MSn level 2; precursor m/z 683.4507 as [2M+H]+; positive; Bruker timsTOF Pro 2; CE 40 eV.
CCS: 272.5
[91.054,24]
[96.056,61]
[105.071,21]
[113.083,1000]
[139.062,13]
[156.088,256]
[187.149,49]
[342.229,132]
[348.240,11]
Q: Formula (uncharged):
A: C19H27N5O
Q: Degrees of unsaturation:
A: 9
Q: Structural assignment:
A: Cn1cnc(CNC(=O)NC(CC2CCCCC2)c2ccccc2)n1
Q: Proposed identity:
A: 1-(2-cyclohexyl-1-phenylethyl)-3-[(1-methyl-1H-1,2,4-triazol-3-yl)methyl]urea
